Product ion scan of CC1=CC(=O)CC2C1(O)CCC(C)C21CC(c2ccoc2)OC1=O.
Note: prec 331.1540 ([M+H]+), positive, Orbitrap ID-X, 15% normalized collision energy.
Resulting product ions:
> 30 %: m/z 217.123 [C14H17O2+], 267.138 [C18H19O2+], 313.144 [C19H21O4+], 331.154 [C19H23O5+]
5–30 %: m/z 121.065 [C8H9O+], 179.070 [C10H11O3+], 199.112 [C14H15O+], 245.117 [C15H17O3+], 285.149 [C18H21O3+]
≤ 5 %: m/z 135.080 [C9H11O+], 173.096 [C12H13O+], 225.128 [C16H17O+], 227.107 [C15H15O2+], 239.143 [C17H19O+], 249.128 [C18H17O+], 295.133 [C19H19O3+]
